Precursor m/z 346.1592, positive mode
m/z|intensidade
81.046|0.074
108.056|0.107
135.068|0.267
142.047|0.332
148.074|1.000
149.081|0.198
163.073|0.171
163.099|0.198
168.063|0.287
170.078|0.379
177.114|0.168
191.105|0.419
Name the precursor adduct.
[M+H]+
Candidate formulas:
C16H17F2N7 (+1.7 ppm), C15H21F6NO (-2.3 ppm), C16H28NO3PS (-2.4 ppm), C13H23F4N3OS (+6.2 ppm), C12H28ClN3O4S (+8.7 ppm); 58 CHNOPSFCl formulas within 10 ppm
MolecularFormula:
C16H17F2N7
What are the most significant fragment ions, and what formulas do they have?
191.105 C8H11N6+, 170.078 C9H10F2N+, 142.047 C7H6F2N+
Proposed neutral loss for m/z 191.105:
C8H7F2N
How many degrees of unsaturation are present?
11
Inferred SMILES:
Cn1nnc2c(N3CCCN(c4ccc(F)c(F)c4)CC3)ncnc21
Instrument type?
Bruker timsTOF Pro 2
Collision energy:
40 eV
Collision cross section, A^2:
168.0
